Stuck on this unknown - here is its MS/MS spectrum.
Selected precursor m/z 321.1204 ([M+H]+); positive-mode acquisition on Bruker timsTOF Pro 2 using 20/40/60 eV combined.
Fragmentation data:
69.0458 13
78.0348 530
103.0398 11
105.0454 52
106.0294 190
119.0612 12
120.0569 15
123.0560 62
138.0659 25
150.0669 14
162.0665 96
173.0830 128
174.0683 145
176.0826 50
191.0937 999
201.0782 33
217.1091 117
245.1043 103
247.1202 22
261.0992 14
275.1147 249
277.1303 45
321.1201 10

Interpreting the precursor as [M+H]+ gives M = 321.1204 - 1.0073, i.e. 320.1131 Da.
Tolerance 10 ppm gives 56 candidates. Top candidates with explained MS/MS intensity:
C14H16N4O5 +3.3 ppm, 100%
C12H13FN8O2 -4.5 ppm, 98%
C14H16F4N2O2 -5.2 ppm, 98%
Equal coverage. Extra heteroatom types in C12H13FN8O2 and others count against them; C14H16N4O5 stands (+3.3 ppm, RDBE 9).
Working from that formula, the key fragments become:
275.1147 C13H15N4O3+, loss of formic acid (or H2O + CO) (CH2O2)
191.0937 C9H11N4O+, loss of C5H6O4
174.0683 C9H8N3O+, loss of C5H9NO4
106.0294 C6H4NO+, loss of C8H13N3O4
78.0348 C5H4N+, loss of C9H13N3O5
Fragment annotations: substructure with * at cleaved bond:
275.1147 *C(C)(OC)C(=O)NCCc1noc(-c2ccccn2)n1
191.0937 *NCCc1noc(-c2ccccn2)n1
174.0683 *CCc1noc(-c2ccccn2)n1
78.0348 *c1ccccn1
All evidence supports C14H16N4O5 with the connectivity COC(C)(C(=O)O)C(=O)NCCc1noc(-c2ccccn2)n1.
